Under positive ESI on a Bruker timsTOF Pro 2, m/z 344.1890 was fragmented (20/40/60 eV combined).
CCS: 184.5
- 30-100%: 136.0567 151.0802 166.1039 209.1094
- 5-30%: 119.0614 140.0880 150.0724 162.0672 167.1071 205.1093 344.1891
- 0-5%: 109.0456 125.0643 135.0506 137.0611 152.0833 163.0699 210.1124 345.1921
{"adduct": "[M+H]+", "candidate_formulas": "C20H26ClN3 (+0.6 ppm), C15H31F2NOS2 (+0.6 ppm), C12H30ClN5O2S (+2.5 ppm), C18H22FN5O (+2.6 ppm); 36 CHNOPSFCl formulas within 10 ppm", "formula": "C18H22FN5O", "fragments": "166.1039 C10H13FN+, 151.0802 C9H10FN+, 136.0567 C8H7FN+", "smiles": "CC(NC(=O)N1CCc2nccnc2C1)c1cc(F)ccc1N(C)C"}
